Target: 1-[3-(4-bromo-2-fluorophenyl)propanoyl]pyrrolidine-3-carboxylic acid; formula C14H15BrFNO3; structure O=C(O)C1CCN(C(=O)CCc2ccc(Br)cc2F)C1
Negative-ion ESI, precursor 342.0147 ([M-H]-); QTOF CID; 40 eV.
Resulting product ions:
- 30-100%: 78.9182 114.0565 223.9704
- 5-30%: 144.0445
- 0-5%: 172.9404
